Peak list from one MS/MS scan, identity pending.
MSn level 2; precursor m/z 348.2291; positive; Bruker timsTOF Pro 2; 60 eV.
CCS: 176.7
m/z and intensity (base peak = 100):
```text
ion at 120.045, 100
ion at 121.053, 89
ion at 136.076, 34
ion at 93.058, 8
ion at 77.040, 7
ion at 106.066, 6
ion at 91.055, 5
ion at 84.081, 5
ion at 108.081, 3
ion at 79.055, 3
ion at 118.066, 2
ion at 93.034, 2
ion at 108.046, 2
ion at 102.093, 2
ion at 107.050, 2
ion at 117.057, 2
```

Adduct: [M+H]+
Formula: C19H29N3O3
Groups: amide, methoxy, tertiary amine, aniline nitrogen, benzene ring, piperidine, morpholine
Smiles: COc1ccccc1NCC(=O)N1CCC(N2CCOC(C)C2)CC1
